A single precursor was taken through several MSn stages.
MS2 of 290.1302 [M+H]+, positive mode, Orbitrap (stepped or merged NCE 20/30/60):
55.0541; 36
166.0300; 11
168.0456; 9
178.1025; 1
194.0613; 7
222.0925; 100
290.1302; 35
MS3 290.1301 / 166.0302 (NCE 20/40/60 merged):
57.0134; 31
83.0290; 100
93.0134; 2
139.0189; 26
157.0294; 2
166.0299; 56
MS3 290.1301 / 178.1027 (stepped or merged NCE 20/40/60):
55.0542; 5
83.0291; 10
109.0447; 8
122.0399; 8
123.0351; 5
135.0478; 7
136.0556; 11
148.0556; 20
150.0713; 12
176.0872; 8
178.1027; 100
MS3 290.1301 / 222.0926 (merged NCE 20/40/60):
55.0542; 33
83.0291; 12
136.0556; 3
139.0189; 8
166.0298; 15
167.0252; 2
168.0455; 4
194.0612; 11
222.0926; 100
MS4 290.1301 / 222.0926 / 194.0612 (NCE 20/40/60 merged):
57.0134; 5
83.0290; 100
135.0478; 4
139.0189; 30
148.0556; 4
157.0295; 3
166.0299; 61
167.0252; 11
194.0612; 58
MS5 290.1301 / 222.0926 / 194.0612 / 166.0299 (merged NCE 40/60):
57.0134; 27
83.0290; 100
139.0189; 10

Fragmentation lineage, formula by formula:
C15H17FN3O2+, minus C7H12N2 gives C8H5FNO2+
C15H17FN3O2+, minus C4H4N2O2 gives C11H13FN+
C15H17FN3O2+, minus C3H4N2 gives C12H13FNO2+, minus C2H4 gives C10H9FNO2+, minus C2H4 gives C8H5FNO2+
Formula: C15H16FN3O2
Smiles: O=C(O)c1cc(F)cc(N2CCC(n3cccn3)CC2)c1
Name: 3-(4-(1H-PYRAZOL-1-YL)PIPERIDIN-1-YL)-5-FLUOROBENZOIC ACID
